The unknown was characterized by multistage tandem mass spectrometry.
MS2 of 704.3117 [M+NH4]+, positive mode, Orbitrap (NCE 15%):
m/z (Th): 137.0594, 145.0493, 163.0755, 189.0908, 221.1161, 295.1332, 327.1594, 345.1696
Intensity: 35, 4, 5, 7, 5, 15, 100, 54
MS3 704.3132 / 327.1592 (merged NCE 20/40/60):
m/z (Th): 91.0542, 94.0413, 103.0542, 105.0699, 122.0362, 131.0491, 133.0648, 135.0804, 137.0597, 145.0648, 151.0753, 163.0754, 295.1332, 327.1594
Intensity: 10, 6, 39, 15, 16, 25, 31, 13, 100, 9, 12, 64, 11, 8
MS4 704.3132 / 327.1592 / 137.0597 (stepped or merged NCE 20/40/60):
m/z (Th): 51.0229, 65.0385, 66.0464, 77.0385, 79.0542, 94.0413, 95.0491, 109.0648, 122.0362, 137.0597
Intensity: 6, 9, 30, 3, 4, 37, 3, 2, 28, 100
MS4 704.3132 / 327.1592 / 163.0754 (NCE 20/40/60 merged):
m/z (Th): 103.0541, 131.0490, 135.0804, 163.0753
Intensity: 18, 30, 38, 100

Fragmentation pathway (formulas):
C32H50NO16+, minus C12H27NO12 gives C20H23O4+, minus C12H14O2 gives C8H9O2+
C32H50NO16+, minus C12H27NO12 gives C20H23O4+, minus C10H12O2 gives C10H11O2+
Which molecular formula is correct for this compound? C32H46O16. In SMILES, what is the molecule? C1(O)C(OCC(Cc2ccc(O)c(OC)c2)C(COC2OC(CO)C(O)C(O)C2O)Cc2ccc(O)c(OC)c2)OC(CO)C(O)C1O. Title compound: Secoisolariciresinol diglucoside.
